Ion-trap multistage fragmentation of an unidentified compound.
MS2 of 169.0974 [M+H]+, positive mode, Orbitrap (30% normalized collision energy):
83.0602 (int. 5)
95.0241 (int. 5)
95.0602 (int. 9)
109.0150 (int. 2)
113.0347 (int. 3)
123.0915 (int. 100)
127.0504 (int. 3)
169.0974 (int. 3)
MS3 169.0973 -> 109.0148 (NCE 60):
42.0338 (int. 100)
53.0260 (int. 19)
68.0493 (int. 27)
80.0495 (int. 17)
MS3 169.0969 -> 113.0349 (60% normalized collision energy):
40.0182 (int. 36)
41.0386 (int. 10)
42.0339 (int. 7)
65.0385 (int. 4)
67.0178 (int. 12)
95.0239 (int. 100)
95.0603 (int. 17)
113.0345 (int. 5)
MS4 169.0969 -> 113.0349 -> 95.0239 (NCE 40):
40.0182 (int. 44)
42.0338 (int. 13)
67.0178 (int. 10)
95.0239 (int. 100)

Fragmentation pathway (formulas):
C8H13N2O2+ -(C3H10N)-> C5H3NO2+
C8H13N2O2+ -(C4H8)-> C4H5N2O2+ -(H2O)-> C4H3N2O+
Molecular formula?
C8H12N2O2
Output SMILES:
CCC(C(=O)O)n1nccc1C
